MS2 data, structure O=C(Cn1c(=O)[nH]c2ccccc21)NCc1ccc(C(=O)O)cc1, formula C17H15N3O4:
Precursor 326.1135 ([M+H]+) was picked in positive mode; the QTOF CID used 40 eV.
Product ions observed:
147.0558 : 100 <C8H7N2O+>, 119.0608 : 41 <C7H7N2+>, 135.0440 : 35 <C8H7O2+>, 107.0492 : 22 <C7H7O+>
CCS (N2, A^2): 182.9
